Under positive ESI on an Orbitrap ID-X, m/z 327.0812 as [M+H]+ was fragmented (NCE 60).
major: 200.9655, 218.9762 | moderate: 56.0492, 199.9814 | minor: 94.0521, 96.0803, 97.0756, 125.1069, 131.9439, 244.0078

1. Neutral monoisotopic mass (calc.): 326.0742
2. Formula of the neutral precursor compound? C13H19BrN4O
3. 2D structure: c1(C(=O)N2CCN3CCCC3C2)nn(C)c(C)c1Br
